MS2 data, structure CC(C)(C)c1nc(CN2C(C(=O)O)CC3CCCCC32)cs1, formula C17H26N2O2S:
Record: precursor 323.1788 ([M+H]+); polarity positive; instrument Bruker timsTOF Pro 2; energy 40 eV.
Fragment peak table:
70.996 2
98.006 40 C4H4NS+
112.022 5
154.069 100 C8H12NS+
277.174 13 C16H25N2S+
Collision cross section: 173.9
